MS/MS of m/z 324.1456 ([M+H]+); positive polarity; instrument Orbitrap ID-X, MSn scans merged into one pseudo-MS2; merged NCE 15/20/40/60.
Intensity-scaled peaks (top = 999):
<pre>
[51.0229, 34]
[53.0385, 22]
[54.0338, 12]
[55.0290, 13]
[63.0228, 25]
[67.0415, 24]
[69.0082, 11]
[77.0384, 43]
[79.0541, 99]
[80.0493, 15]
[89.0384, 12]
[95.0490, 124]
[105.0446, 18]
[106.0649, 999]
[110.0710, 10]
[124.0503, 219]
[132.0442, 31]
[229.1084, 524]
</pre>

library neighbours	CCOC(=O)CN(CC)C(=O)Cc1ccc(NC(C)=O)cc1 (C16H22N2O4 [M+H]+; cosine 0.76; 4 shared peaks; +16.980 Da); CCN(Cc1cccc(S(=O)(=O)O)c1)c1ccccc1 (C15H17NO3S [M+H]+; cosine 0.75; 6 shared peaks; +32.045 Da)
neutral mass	323.1382
formula	C17H17N5O2
precursor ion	C17H18N5O2+
fragments	229.1084 C12H13N4O+; 124.0503 C5H6N3O+; 106.0649 C7H8N+
diagnostic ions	77.0384 = phenyl
smiles	Cc1cn[nH]c1NC(=O)Nc1ccc(Cn2ccccc2=O)cc1
